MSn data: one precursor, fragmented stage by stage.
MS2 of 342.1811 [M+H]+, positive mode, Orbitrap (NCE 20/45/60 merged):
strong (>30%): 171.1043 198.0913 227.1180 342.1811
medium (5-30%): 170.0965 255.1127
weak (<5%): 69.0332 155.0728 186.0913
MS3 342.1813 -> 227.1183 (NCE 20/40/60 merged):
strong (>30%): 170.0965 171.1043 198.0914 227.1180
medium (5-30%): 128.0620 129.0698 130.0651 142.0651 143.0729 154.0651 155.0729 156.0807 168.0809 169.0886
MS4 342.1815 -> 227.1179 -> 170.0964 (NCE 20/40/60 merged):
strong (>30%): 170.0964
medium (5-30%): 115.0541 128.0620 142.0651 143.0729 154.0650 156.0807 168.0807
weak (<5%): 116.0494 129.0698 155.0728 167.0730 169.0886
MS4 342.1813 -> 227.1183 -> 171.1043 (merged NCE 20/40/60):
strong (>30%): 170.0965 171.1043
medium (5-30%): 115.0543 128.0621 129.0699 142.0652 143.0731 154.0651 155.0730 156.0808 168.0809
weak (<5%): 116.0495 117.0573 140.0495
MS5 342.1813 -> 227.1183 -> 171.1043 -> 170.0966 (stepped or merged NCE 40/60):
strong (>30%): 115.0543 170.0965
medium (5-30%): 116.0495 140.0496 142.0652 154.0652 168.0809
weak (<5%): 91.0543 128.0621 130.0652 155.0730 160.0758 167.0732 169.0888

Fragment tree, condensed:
C19H24N3O3+ -(C5H9NO2)-> C14H15N2O+ -(C2H3NO)-> C12H12N+
C19H24N3O3+ -(C5H9NO2)-> C14H15N2O+ -(C2H2NO)-> C12H13N+ -(H)-> C12H12N+
Question: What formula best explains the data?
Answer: C19H23N3O3
Question: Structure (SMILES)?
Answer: CCc1nc2ccccc2c(C(=O)NCC(=O)N2CCOCC2)c1C
